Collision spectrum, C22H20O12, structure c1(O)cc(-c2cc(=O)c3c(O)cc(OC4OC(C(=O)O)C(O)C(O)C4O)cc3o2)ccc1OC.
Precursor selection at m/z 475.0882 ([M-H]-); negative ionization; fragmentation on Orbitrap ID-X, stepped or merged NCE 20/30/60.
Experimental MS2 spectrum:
+++ (>30%): [113.024 [C5H5O3-]; 284.032 [C15H8O6-]; 299.055 [C16H11O6-]]
++ (5-30%): [59.013 [C2H3O2-]; 85.029 [C4H5O2-]; 175.024 [C6H7O6-]; 475.087 [C22H19O12-]]
